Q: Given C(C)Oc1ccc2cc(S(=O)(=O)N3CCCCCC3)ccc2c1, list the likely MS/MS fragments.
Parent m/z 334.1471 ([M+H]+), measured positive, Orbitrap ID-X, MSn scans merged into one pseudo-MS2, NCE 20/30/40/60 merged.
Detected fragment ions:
M/Z, Height, annotation
77.0384, 19, C6H5+
89.0384, 22, 
95.0490, 11, 
98.0962, 37, C6H12N+
103.0541, 48, 
115.0541, 94, C9H7+
131.0490, 100, 
159.0438, 69, 
161.0595, 31, 
171.0803, 48, C12H11O+
187.0752, 38, 
189.0908, 23, 
235.0423, 80, C12H11O3S+
334.1468, 42, C18H24NO3S+
